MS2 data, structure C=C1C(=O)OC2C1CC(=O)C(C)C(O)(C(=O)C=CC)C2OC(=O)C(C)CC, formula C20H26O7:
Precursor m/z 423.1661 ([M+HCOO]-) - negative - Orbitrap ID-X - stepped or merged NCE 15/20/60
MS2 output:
big peaks (30-100%):
44.998 [CHO2-] / 101.061 [C5H9O2-] / 163.076 [C10H11O2-] / 187.112 [C13H15O-] / 231.102 [C14H15O3-] / 275.091 [C15H15O5-]
mid-size peaks (5-30%):
333.169 [C19H25O5-] / 377.159 [C20H25O7-]
